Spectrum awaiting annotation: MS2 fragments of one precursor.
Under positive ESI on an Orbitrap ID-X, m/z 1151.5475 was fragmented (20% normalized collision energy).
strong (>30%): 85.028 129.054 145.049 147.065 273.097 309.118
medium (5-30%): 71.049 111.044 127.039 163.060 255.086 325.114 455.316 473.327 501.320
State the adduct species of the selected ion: [M+H]+. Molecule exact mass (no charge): 1150.5407. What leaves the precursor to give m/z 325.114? C42H66O16. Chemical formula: C54H86O26. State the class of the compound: Lipids and lipid-like molecules > Prenol lipids > Terpene glycosides. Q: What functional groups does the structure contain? carboxylic acid, ester, alcohol, glycoside. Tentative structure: CC1OC(OC2C(CO)OC(OCC3OC(OC(=O)C45CCC6(C)C(=CCC7C8(C)CC(O)C(O)C(C)(C(=O)O)C8CCC76C)C4CC(C)(C)CC5O)C(OC4OC(CO)C(O)C(O)C4O)C(O)C3O)C(O)C2O)C(O)C(O)C1O.
